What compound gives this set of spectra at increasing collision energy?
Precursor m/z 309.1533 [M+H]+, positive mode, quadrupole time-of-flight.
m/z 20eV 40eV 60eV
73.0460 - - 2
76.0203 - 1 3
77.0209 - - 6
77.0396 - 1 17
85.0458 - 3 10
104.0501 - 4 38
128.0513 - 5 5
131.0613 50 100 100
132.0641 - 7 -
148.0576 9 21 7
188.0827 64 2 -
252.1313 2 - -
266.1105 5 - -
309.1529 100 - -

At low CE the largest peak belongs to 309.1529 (C15H19F2N4O+); by high CE, 131.0613 (C5H8FN2O+) is largest.
- MS2 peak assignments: 188.0827 C10H10N3O+, 148.0576 C6H8F2NO+, 131.0613 C5H8FN2O+
- Formula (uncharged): C15H18F2N4O
- Name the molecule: N-[(1H-1,3-benzodiazol-2-yl)methyl]-4,4-difluoro-N-methylpiperidine-1-carboxamide
- Which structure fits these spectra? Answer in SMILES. CN(Cc1nc2ccccc2[nH]1)C(=O)N1CCC(F)(F)CC1
